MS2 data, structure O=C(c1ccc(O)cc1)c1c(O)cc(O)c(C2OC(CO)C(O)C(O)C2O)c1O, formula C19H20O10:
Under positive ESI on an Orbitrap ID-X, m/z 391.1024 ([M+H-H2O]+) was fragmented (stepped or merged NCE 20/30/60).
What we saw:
strong (>30%): 121.028 165.018 177.018 191.034 219.029 231.029 271.060 313.071 325.071
medium (5-30%): 259.060 261.040 355.082
